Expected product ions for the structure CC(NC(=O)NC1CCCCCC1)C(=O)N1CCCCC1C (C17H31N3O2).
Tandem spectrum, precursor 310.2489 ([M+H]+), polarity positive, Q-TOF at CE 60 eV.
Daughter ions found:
126.129 <0.063> <C8H16N+> / 100.113 <1.000> <C6H14N+> / 98.098 <0.049> <C6H12N+> / 97.100 <0.057> <C7H13+> / 83.087 <0.045> <C6H11+>
Ion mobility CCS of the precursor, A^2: 262.2
